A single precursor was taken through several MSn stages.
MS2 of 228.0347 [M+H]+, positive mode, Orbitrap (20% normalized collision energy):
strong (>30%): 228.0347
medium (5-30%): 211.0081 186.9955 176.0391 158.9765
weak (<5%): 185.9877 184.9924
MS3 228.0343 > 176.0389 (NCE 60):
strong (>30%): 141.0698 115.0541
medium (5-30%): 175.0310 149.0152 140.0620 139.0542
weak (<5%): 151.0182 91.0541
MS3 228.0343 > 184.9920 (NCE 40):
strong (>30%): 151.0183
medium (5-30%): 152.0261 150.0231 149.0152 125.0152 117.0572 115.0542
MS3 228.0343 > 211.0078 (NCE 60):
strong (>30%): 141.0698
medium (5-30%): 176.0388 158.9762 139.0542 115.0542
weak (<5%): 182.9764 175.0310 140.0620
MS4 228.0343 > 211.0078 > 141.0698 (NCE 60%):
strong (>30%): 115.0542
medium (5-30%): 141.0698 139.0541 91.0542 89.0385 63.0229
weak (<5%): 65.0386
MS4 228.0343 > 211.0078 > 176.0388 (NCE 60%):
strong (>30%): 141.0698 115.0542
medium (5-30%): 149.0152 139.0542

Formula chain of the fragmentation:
C11H12Cl2N+ -(ClH3N)-> C11H9Cl+
C11H12Cl2N+ -(C2H5N)-> C9H7Cl2+
C11H12Cl2N+ -(H3N)-> C11H9Cl2+ -(Cl2)-> C11H9+
C11H12Cl2N+ -(H3N)-> C11H9Cl2+ -(Cl)-> C11H9Cl+
What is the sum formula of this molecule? C11H11Cl2N
Structure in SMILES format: Clc1ccc(C23CNCC2C3)cc1Cl
Name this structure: Amitifadine
